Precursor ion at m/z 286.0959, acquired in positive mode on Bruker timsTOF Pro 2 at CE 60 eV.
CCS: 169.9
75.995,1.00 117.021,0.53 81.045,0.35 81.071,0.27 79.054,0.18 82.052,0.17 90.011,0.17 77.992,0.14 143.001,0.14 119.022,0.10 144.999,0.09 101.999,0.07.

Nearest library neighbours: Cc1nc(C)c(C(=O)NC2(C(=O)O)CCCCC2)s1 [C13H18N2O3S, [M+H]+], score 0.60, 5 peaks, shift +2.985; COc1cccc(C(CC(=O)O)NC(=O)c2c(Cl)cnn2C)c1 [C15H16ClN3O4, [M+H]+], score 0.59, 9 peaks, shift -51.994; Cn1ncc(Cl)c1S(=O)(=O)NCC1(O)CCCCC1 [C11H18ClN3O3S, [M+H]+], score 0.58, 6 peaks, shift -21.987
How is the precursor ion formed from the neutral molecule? [M+H]+
Mass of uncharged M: 285.0880
What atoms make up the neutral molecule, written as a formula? C12H16ClN3O3
Main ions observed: 117.021 C4H6ClN2+; 81.071 C6H9+; 81.045 C4H5N2+
Known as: 4-(4-chloro-1-methyl-1H-pyrazole-5-amido)cyclohexane-1-carboxylic acid
Compound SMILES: Cn1ncc(Cl)c1C(=O)NC1CCC(C(=O)O)CC1
